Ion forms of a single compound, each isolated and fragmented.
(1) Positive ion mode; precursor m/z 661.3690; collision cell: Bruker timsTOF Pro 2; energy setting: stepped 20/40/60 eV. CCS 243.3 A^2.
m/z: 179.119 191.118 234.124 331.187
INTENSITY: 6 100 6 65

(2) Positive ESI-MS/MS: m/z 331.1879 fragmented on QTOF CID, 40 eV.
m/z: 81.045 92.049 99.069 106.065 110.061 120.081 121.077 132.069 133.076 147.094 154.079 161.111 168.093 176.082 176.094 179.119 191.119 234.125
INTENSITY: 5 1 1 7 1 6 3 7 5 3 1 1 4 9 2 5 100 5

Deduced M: 330.1809 from 661.3690 as [2M+H]+; 330.1806 from 331.1879 as [M+H]+.
formula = C16H22N6O2
fragments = from the [2M+H]+ precursor, 331.187 C16H23N6O2+; 234.124 C12H16N3O2+; 191.118 C11H15N2O+; 179.119 C10H15N2O+
smiles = C1CN(c2ccc(CNC(=O)NCc3cc[nH]n3)cn2)CC(C)O1
